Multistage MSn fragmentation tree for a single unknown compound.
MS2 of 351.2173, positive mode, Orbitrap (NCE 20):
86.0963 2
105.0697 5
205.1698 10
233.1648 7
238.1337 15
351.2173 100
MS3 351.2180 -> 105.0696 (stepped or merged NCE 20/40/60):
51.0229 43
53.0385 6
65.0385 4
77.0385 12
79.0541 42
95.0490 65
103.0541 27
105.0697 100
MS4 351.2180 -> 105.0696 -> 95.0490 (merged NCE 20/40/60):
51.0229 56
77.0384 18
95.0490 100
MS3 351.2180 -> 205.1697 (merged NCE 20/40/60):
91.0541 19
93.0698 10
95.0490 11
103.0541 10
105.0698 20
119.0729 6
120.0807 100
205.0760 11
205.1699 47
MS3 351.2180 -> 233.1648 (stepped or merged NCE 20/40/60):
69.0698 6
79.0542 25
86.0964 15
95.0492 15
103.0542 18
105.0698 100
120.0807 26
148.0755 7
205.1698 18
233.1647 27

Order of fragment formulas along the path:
C21H27N4O+ -(C13H18N4O)-> C8H9+
C21H27N4O+ -(C8H6N2O)-> C13H21N2+
C21H27N4O+ -(C7H6N2)-> C14H21N2O+
Q: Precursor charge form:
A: [M+H]+
Q: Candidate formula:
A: C21H26N4O
Q: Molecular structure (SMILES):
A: CC(C)(C)C(N)C(=O)NCc1cccc(Cn2cnc3ccccc32)c1
